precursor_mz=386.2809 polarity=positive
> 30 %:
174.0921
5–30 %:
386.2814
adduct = [M+H]+
neutral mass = 385.2729
formula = C23H35N3O2
fragments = 174.0921 C11H12NO+
smiles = CN1C(=O)CCc2cc(CN3CCC(CCCN4CCOCC4)CC3)ccc21
instrument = Bruker timsTOF Pro 2
collision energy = 20 eV
ccs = 206.1
